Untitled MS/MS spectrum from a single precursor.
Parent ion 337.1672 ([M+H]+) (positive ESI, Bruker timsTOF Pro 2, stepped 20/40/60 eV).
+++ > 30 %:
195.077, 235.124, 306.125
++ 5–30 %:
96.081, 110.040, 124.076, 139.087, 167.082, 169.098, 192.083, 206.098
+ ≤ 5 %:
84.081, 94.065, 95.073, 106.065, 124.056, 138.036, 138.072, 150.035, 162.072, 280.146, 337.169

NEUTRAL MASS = 336.1598
PRECURSOR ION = C16H22FN4O3+
FRAGMENTS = 306.125 C15H17FN3O3+, 235.124 C13H16FN2O+, 195.077 C9H11N2O3+, 124.076 C7H10NO+, 96.081 C6H10N+
NEUTRAL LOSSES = CH5N (methylamine) to 306.125
FORMULA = C16H21FN4O3
RDBE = 8
GROUPS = amide, imide, tertiary amine, urea, benzene ring, piperidine, aryl fluoride
SMILES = CNC(=O)NC(=O)CN1CCC(C(=O)Nc2ccc(F)cc2)CC1
